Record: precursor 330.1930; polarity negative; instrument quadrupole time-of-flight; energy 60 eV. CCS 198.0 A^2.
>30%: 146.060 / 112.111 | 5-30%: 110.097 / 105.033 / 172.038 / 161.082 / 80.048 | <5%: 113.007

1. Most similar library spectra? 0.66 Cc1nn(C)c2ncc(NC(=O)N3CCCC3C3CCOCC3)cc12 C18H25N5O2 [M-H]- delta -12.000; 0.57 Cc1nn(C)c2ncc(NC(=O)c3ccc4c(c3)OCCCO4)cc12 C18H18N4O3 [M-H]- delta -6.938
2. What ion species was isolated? [M-H]-
3. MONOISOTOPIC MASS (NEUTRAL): 331.2008
4. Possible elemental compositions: C12H26ClN9 (+0.9 ppm), C17H25N5O2 (-1.7 ppm), C14H26FN5O3 (-5.1 ppm); 17 CHNOPSFCl formulas within 10 ppm
5. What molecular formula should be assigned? C17H25N5O2
6. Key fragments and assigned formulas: 161.082 C8H9N4-; 110.097 C7H12N-
7. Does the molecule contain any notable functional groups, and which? urea, pyridine, pyrazole
8. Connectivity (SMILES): Cc1nn(C)c2ncc(NC(=O)N3CCCOC(C(C)C)C3)cc12
